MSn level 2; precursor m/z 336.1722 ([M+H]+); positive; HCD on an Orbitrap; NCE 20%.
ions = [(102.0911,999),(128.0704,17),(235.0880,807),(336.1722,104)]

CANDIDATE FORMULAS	C9H24ClF2N7O2 (+0.3 ppm), C10H22FN9OS (-0.8 ppm), C8H24F2N7O3P (+0.9 ppm), C17H22FN3O3 (+1.2 ppm), C14H26ClF4NO (+3.0 ppm); 19 CHNOPSFCl formulas within 5 ppm
FORMULA	C17H22FN3O3
FRAGMENTS	235.0880 C12H12FN2O2+, 102.0911 C5H12NO+
SMILES	O=C(NC1CCCN(c2ccccc2F)C1=O)N1CCCOCC1
